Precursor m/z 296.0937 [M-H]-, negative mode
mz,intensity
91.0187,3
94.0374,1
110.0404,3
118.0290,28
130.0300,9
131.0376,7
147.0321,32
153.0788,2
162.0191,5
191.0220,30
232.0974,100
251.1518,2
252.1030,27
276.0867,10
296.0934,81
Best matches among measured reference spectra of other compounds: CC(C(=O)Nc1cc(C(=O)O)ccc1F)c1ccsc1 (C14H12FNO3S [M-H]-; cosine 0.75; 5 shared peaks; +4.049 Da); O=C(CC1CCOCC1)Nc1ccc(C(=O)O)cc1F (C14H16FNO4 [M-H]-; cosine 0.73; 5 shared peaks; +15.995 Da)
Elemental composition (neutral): C14H16FNO5
Which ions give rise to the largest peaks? 232.0974 C13H14NO3-; 191.0220 C9H5NO4-; 118.0290 C7H4NO-
Substructures: carboxylic acid; amide; benzene ring; aryl fluoride
SMILES: O=C(COC1CCOCC1)Nc1ccc(C(=O)O)cc1F
Putative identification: 3-fluoro-4-[2-(oxan-4-yloxy)acetamido]benzoic acid
Which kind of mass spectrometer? Bruker timsTOF Pro 2
Collision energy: stepped 20/40/60 eV
CCS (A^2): 201.7
